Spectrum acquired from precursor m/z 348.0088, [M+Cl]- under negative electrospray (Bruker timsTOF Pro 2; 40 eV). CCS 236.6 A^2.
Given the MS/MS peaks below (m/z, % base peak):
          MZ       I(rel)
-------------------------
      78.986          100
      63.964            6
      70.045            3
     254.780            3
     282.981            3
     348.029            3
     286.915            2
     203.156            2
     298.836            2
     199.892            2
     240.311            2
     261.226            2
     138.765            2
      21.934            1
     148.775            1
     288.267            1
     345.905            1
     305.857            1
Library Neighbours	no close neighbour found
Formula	C11H11F4NO3S
Rdbe	5
Smiles	Fc1cc(NC(=O)CC(F)(F)F)ccc1CS(C)(=O)=O
Name	3,3,3-trifluoro-N-[3-fluoro-4-(methanesulfonylmethyl)phenyl]propanamide
